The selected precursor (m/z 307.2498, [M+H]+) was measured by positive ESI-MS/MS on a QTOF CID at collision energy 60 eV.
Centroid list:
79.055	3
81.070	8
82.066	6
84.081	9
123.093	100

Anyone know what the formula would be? C17H30N4O. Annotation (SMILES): Cc1n[nH]c(C)c1C(C)C(=O)NC1CC(C)(C)NC(C)(C)C1. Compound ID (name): 2-(3,5-dimethyl-1H-pyrazol-4-yl)-N-(2,2,6,6-tetramethylpiperidin-4-yl)propanamide.
